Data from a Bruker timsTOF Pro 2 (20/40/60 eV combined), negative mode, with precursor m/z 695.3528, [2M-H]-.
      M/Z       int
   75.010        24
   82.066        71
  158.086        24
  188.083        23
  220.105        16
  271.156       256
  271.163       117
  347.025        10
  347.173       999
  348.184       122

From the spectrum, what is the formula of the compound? C17H24N4O4
Can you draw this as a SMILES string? COCC1(C(=O)O)CCCN1C(=O)C1CCN(c2cnccn2)CC1
